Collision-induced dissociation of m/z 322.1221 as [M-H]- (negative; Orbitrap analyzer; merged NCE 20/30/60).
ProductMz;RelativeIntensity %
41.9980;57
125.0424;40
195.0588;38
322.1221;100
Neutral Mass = 323.1304
Formula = C15H21N3O3S
Fragments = 195.0588 C9H11N2OS-; 41.9980 CNO-
Diagnostic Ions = 41.9980 = cyanate
Smiles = NC(=O)C1(O)CCN(C(=O)c2scnc2C2CCCC2)CC1
